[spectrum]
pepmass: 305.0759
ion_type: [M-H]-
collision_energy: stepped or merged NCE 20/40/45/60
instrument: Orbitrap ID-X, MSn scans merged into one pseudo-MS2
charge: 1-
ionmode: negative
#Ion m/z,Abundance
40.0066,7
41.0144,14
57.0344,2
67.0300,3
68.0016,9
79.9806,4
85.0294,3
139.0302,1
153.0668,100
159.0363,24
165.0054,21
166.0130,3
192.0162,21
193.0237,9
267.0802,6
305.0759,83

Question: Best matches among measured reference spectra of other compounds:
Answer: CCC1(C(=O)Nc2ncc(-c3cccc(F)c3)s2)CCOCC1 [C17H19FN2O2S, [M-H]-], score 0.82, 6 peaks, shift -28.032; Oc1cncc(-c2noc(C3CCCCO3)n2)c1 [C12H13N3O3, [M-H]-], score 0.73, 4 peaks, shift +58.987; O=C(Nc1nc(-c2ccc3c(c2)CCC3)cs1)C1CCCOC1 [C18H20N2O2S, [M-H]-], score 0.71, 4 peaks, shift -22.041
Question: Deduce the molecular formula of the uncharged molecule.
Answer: C15H15FN2O2S
Question: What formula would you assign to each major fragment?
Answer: 193.0237 C9H6FN2S-; 192.0162 C9H5FN2S-; 85.0294 C4H5O2-
Question: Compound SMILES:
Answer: Fc1ccc(-c2cnc(NC(=O)C3CCOC3C)s2)cc1
